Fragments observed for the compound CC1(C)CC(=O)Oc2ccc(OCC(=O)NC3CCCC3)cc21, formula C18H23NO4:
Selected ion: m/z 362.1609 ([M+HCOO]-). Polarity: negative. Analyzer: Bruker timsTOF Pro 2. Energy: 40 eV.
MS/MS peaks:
'108.023','27'[C6H4O2-] '147.019','32' '148.064','20' '163.076','54' '191.072','999'[C11H11O3-] '258.151','452'[C16H20NO2-]
Collision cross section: 186.6
